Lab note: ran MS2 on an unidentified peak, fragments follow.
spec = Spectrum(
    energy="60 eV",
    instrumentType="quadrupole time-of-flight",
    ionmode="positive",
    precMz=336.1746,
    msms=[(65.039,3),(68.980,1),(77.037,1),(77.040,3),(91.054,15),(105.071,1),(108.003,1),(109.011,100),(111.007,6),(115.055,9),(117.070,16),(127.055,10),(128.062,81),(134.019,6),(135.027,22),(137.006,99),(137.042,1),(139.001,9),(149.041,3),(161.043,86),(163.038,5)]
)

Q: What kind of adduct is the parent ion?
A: [M+H]+
Q: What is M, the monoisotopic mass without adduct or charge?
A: 335.1667
Q: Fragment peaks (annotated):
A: 161.043 C10H9S+, 137.006 C7H5OS+, 109.011 C6H5S+
Q: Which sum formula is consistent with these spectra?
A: C17H25N3O2S
Q: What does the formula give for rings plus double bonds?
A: 7
Q: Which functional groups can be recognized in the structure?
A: amide; tertiary amine; thioether; benzene ring
Q: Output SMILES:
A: C(C(N)=O)N1CCCN(C(=O)c2ccccc2SC(C)C)CC1
Q: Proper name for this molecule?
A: 2-{4-[2-(propan-2-ylsulfanyl)benzoyl]-1,4-diazepan-1-yl}acetamide
